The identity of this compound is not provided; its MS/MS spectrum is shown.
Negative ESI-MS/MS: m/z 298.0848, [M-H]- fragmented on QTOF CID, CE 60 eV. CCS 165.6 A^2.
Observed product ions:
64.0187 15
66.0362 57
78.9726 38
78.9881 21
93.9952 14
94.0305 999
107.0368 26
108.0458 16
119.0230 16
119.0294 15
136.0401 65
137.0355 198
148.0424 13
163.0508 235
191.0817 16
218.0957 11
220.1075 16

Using [M-H]-, the arithmetic 298.0848 + 1.0073 gives 299.0921 Da for M.
formula_candidates=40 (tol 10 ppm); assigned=C12H17N3O4S; error=-6.4 ppm; rdbe=6
Breaking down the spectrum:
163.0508 C8H7N2O2-, loss of C4H9NO2S
137.0355 C6H5N2O2-, loss of C6H11NO2S
136.0401 C7H6NO2-, loss of C5H10N2O2S
94.0305 C5H4NO-, loss of C7H12N2O3S
66.0362 C4H4N-, loss of C8H12N2O4S
Annotated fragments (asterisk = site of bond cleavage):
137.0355 *NC(=O)c1ncccc1O
94.0305 *c1ncccc1O
Our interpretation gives 3-hydroxy-N-(1-methanesulfonylpiperidin-4-yl)pyridine-2-carboxamide (C12H17N3O4S): C1CN(S(C)(=O)=O)CCC1NC(=O)c1ncccc1O
